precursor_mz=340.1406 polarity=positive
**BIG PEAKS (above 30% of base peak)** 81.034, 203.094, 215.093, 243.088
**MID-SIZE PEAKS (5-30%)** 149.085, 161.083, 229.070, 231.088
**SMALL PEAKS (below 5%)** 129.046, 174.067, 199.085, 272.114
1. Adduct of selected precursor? [M+H]+
2. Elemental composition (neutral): C17H17N5O3
3. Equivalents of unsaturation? 12
4. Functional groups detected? amide; lactam; pyridine; furan; pyrazole
5. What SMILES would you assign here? Cc1n[nH]c2ncc(NC(=O)C3CC(=O)N(Cc4ccco4)C3)cc12
6. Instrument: Bruker timsTOF Pro 2
7. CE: 40 eV
8. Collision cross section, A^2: 179.2
